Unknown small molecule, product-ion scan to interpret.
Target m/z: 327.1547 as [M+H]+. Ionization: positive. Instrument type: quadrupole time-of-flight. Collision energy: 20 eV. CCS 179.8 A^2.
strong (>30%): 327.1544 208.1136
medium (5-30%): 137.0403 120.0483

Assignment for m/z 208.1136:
C12H15FNO+
Loss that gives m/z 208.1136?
C4H9NOS
Proposed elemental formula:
C16H23FN2O2S
Determine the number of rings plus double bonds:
6
Putative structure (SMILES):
O=C(NCC(C)(C)N1CCS(=O)CC1)c1ccc(C)c(F)c1
Name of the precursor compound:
3-fluoro-4-methyl-N-[2-methyl-2-(1-oxo-1lambda4-thiomorpholin-4-yl)propyl]benzamide
